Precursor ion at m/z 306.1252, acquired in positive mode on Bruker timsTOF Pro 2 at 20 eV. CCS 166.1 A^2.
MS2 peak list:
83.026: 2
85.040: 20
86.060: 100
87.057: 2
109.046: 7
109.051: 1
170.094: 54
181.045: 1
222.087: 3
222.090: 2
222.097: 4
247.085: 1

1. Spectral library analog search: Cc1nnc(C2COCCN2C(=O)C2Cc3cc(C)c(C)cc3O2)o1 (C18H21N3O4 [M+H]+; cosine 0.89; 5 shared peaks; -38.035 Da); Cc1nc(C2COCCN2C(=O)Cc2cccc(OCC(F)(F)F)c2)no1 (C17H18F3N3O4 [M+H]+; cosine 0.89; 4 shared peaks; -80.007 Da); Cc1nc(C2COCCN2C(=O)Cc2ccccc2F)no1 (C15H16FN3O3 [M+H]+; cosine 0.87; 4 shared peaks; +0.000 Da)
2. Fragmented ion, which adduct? [M+H]+
3. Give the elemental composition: C15H16FN3O3
4. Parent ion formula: C15H17FN3O3+
5. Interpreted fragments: 109.046 C7H6F+, 86.060 C4H8NO+, 85.040 C3H5N2O+
6. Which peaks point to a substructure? 109.046 = fluorobenzyl
7. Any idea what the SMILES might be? c1cc(F)ccc1CC(=O)N1CCOCC1c1nnc(C)o1
8. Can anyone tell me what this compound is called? 2-(4-fluorophenyl)-1-[3-(5-methyl-1,3,4-oxadiazol-2-yl)morpholin-4-yl]ethan-1-one
